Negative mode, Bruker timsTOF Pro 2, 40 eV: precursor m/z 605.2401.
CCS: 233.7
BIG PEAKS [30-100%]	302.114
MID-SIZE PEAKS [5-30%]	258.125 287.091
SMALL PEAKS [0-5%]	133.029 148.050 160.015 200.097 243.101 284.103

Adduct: [2M-H]-
Neutral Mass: 303.1219
Formula: C15H17N3O4
Fragments: 302.114 C15H16N3O4-; 258.125 C14H16N3O2-; 133.029 C8H5O2-
Smiles: Cc1noc2ncc(NC(=O)C3CCCC(C(=O)O)C3)cc12
